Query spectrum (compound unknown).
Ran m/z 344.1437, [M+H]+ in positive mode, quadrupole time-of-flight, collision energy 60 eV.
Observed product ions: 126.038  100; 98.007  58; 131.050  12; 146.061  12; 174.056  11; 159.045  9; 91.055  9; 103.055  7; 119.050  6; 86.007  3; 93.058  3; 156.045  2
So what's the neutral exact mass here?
343.1354
How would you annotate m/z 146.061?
C9H8NO+
Mass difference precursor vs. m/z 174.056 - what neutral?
C8H14N2S
Formula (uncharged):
C18H21N3O2S
What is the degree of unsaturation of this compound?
10
Functional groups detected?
amide, tertiary amine, benzene ring, furan, thiazole
Assigned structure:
N(C)(C)Cc1c(C(=O)NC(CC)c2nccs2)oc2ccccc12
